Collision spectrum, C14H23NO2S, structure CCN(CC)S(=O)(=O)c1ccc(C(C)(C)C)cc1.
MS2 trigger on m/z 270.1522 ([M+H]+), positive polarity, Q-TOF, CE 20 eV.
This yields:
strong (>30%): 197.0639 [C10H13O2S+], 270.1529 [C14H24NO2S+], 133.1018 [C10H13+], 72.0810 [C4H10N+]. medium (5-30%): 199.0611. weak (<5%): 105.0700, 242.1204 [C12H20NO2S+].
CCS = 161.9
